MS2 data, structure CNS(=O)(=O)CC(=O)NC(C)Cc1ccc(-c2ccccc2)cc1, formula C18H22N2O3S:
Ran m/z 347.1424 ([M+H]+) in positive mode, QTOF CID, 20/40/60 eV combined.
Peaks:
152.063 13
165.071 16
167.086 100
178.078 3
195.117 63
Ion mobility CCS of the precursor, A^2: 182.0
